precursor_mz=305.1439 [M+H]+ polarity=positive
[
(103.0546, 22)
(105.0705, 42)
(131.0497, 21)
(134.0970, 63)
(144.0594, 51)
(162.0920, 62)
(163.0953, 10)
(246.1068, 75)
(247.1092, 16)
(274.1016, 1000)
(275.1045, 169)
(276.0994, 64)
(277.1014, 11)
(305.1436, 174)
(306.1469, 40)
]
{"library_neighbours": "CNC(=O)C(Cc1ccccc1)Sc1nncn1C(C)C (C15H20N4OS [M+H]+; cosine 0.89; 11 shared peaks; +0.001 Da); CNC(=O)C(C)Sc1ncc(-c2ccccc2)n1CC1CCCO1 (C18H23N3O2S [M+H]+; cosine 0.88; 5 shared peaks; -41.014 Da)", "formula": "C15H20N4OS", "precursor_ion": "C15H21N4OS+", "neutral_losses": "CH5N (methylamine) to 274.1016", "smiles": "CCn1c(C)nnc1SC(Cc1ccccc1)C(=O)NC", "instrument": "Bruker timsTOF Pro 2", "collision_energy": "20 eV", "ccs": "167.3"}
